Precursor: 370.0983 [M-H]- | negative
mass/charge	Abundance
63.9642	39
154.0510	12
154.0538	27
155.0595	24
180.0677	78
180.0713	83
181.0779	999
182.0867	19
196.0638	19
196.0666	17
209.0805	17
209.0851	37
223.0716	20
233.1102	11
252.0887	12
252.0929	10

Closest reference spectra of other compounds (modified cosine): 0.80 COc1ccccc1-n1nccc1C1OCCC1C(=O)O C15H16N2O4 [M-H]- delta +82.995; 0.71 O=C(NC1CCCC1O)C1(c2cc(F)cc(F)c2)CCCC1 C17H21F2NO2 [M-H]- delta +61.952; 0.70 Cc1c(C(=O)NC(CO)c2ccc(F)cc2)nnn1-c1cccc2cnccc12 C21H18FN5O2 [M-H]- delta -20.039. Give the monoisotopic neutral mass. 371.1052. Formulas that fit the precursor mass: C17H17N5O3S (+1.0 ppm), C17H17F4N3S (-6.3 ppm), C17H14FN5O4 (+7.0 ppm); 112 CHNOPSFCl formulas within 10 ppm. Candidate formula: C17H17N5O3S. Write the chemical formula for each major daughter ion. 63.9642 O2S-. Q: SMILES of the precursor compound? Cc1c(C(=O)NC2CCS(=O)(=O)C2)nnn1-c1cccc2ncccc12. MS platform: Bruker timsTOF Pro 2. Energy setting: 40 eV. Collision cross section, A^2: 189.3.
